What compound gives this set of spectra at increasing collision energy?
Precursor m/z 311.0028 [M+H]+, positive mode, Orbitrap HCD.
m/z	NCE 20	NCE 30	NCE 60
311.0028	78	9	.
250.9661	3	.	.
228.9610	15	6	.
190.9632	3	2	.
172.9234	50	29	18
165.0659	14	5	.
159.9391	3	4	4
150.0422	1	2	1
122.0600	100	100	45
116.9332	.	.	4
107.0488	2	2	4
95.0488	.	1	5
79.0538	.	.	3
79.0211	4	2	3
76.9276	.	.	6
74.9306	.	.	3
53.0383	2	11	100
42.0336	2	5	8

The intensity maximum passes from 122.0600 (C7H8NO+) at low energy to 53.0383 (C4H5+) at high energy.
FRAGMENTS: 228.9610 C7H6BrN2O2+, 172.9234 C5H2BrO2+, 165.0659 C8H9N2O2+, 122.0600 C7H8NO+, 53.0383 C4H5+
FORMULA: C12H11BrN2O3
SMILES: CC(=NNC(=O)c1ccc(Br)o1)c1ccc(C)o1
